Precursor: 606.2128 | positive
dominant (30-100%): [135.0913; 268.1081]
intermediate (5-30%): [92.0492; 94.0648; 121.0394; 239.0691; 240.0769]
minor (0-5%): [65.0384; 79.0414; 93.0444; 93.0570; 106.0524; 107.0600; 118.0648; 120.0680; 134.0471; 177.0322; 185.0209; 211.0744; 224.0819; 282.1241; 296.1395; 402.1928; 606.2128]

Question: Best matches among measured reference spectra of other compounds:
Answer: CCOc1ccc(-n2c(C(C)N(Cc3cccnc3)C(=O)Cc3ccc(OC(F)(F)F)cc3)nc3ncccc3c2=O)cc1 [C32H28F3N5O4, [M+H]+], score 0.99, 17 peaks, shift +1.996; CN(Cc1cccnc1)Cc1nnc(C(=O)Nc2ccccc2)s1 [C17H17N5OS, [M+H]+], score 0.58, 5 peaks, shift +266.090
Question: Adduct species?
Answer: [M+H]+
Question: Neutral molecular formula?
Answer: C32H27F4N5O3
Question: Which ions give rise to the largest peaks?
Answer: 268.1081 C15H14N3O2+; 240.0769 C13H10N3O2+; 135.0913 C8H11N2+; 94.0648 C6H8N+; 92.0492 C6H6N+
Question: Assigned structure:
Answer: CCOc1ccc(-n2c(C(C)N(Cc3cccnc3)C(=O)Cc3ccc(F)c(C(F)(F)F)c3)nc3ncccc3c2=O)cc1
Question: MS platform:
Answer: Orbitrap ID-X
Question: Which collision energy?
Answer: merged NCE 20/30/60
